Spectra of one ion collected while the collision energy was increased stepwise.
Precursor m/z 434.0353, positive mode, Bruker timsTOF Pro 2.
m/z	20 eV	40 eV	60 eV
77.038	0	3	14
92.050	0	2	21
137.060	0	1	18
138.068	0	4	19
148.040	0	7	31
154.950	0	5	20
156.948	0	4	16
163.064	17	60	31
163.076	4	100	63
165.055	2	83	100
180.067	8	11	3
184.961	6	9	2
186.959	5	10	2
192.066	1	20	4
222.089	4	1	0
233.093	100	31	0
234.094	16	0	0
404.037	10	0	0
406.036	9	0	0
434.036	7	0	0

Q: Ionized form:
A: [M+H]+
Q: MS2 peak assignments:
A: 154.950 C6H4Br+; 148.040 C8H6NO2+; 137.060 C8H9O2+; 77.038 C6H5+
Q: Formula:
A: C18H16BrN3O5
Q: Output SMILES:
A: COc1ccc(-c2nonc2NC(=O)COc2ccc(Br)cc2)cc1OC
